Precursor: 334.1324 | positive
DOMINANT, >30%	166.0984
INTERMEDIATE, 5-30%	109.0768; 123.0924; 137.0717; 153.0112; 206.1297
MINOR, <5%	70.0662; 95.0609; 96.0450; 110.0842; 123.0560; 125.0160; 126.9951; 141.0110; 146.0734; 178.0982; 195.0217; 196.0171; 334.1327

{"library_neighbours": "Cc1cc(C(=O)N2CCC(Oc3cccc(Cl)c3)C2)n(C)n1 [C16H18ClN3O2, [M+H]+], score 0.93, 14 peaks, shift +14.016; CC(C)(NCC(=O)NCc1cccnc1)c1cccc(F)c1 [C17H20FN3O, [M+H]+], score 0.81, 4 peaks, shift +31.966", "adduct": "[M+H]+", "neutral_mass": "333.1244", "formula": "C17H20ClN3O2", "diagnostic_ions": "125.0160 = chlorobenzyl", "smiles": "CCc1cc(C(=O)N2CCC(Oc3ccccc3Cl)C2)n(C)n1", "name": "5-[3-(2-chlorophenoxy)pyrrolidine-1-carbonyl]-3-ethyl-1-methyl-1H-pyrazole", "instrument": "Bruker timsTOF Pro 2", "collision_energy": "40 eV", "ccs": "178.1"}
